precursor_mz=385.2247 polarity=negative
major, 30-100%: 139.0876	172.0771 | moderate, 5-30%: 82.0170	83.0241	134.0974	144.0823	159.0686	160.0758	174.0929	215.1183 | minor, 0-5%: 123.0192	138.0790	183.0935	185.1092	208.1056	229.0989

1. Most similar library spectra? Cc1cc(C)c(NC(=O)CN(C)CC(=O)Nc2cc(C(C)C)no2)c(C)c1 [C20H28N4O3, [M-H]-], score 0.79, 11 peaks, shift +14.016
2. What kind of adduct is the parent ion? [M-H]-
3. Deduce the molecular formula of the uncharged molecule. C21H30N4O3
4. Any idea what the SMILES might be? C(=O)(CN(C)CC(=O)Nc1c(C)cc(C)cc1C)Nc1cc(C(C)(C)C)no1
5. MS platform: Bruker timsTOF Pro 2
6. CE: 60 eV
7. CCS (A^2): 203.3
